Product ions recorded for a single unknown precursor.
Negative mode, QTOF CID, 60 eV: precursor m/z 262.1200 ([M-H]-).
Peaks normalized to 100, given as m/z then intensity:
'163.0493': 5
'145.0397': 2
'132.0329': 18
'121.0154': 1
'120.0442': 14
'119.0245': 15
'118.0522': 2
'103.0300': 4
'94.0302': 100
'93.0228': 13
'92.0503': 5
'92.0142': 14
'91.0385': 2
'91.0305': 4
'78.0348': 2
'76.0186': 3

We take [M-H]-, so the intact neutral weighs 262.1200 + 1.0073 = 263.1273 Da.
Considering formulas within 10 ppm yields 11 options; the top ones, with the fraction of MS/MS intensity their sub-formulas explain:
C13H17N3O3 +1.1 ppm, 100%
C7H18N7O2P +5.0 ppm, 90%
C11H22NO4P -5.2 ppm, 81%
Most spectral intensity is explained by C13H17N3O3; it sits at +1.1 ppm with RDBE 7.
Assigned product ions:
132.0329 C7H4N2O-, loss of C6H12NO2
119.0245 C6H3N2O-, loss of C7H13NO2
94.0302 C5H4NO-, loss of C8H12N2O2
93.0228 C5H3NO-, loss of C8H13N2O2
92.0142 C5H2NO-, loss of C8H14N2O2
Portions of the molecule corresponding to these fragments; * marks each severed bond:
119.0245 *NC(=O)c1cccnc1*
94.0302 *c1cccnc1O
93.0228 *c1cccnc1O
92.0142 *c1cccnc1O
The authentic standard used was 2-hydroxy-N-[1-oxo-1-(pyrrolidin-1-yl)propan-2-yl]pyridine-3-carboxamide, C13H17N3O3, SMILES CC(NC(=O)c1cccnc1O)C(=O)N1CCCC1.
